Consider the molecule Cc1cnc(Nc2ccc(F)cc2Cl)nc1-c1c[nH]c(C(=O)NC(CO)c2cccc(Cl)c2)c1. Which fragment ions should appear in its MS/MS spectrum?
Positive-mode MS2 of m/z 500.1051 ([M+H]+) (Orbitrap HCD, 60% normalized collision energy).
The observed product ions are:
m/z=104.0495; abundance=7 | m/z=131.0604; abundance=22 | m/z=132.0682; abundance=12 | m/z=146.0713; abundance=18 | m/z=158.0713; abundance=10 | m/z=159.0553; abundance=12 | m/z=176.0820; abundance=9 | m/z=225.0700; abundance=16 | m/z=226.0778; abundance=14 | m/z=238.0775; abundance=12 | m/z=261.0463; abundance=16 | m/z=263.0728; abundance=10 | m/z=265.0885; abundance=87 | m/z=266.0965; abundance=19 | m/z=274.0543; abundance=19 | m/z=293.0836; abundance=21 | m/z=301.0654; abundance=23 | m/z=311.0941; abundance=19 | m/z=329.0601; abundance=53 | m/z=347.0704; abundance=100
